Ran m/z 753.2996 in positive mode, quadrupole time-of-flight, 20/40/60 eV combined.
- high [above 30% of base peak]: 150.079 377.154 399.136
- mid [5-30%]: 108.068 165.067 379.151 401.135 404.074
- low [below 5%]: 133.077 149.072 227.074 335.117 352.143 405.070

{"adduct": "[2M+H]+", "formula": "C19H24N2O4S", "fragments": "227.074 C11H15O3S+, 150.079 C8H10N2O+, 149.072 C8H9N2O+, 108.068 C6H8N2+", "name": "N-{4-[2-methoxy-4-methyl-5-(propan-2-yl)benzenesulfonamido]phenyl}acetamide", "smiles": "COc1cc(C)c(C(C)C)cc1S(=O)(=O)Nc1ccc(NC(C)=O)cc1"}
